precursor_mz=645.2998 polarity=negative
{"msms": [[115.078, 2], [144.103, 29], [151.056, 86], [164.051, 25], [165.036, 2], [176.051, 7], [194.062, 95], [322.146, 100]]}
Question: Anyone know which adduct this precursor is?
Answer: [2M-H]-
Question: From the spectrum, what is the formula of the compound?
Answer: C17H22FNO4
Question: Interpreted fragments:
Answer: 322.146 C17H21FNO4-, 194.062 C10H9FNO2-, 151.056 C9H8FO-
Question: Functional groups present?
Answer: carboxylic acid; amide; benzene ring; aryl fluoride
Question: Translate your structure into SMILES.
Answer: CCC(CC)(CNC(=O)C1COc2cc(F)ccc2C1)C(=O)O
Question: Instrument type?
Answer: Bruker timsTOF Pro 2
Question: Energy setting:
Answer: 60 eV
Question: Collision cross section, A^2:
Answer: 241.8
